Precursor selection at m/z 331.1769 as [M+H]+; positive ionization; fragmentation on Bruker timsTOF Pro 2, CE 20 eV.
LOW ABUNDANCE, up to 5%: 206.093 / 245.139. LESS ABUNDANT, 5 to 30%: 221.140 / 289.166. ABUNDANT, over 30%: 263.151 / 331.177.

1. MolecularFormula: C17H22N4O3
2. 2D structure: CC(=O)Nc1cccc(C(=O)N2CCN(C(=O)C3CC3)C(C)C2)n1
